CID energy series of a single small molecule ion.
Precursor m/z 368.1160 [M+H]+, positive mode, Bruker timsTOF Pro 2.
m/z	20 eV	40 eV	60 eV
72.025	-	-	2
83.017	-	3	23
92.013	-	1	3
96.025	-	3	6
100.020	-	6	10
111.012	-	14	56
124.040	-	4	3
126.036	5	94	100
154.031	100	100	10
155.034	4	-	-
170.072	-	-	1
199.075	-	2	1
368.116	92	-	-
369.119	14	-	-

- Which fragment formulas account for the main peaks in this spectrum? 126.036 C6H5FNO+, 83.017 C4H2FN+
- Molecular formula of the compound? C18H14FN5O3
- Deduced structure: COc1cnc(F)c(-c2nc(-c3cccc(-n4c(C)c[nH]c4=O)c3)no2)c1
